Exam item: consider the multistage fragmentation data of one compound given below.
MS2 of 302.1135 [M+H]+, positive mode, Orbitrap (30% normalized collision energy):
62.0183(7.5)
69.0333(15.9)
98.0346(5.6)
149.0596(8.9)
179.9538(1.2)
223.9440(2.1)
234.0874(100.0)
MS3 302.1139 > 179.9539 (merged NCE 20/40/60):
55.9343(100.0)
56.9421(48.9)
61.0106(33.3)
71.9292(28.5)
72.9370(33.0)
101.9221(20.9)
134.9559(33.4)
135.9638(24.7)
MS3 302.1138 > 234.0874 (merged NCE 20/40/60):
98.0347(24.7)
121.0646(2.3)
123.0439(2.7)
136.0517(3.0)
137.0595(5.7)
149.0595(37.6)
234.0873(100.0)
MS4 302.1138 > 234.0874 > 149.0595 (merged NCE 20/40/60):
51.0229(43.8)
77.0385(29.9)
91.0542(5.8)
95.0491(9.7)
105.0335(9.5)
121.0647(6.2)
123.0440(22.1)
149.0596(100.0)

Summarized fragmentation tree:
C15H16N3O4+ -(C4H4O)-> C11H12N3O3+ -(C2H3N3O)-> C9H9O2+
Question: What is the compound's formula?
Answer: C15H15N3O4
Question: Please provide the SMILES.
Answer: O=C(Nc1nnc(Cc2ccc3c(c2)OCCO3)o1)C1CC1
